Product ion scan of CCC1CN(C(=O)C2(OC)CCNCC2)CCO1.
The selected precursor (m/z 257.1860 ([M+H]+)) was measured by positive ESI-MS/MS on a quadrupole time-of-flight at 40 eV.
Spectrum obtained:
INTENSE [>30%]:
85.0653 [C5H9O+], 110.0603 [C6H8NO+], 116.1073 [C6H14NO+], 196.1335 [C11H18NO2+]
MODERATE [5-30%]:
82.0656 [C5H8N+], 83.0497 [C5H7O+], 98.0966 [C6H12N+], 114.0919 [C6H12NO+], 126.0917 [C7H12NO+], 128.1073 [C7H14NO+]
FAINT [<5%]:
154.0870 [C8H12NO2+]
CCS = 160.4
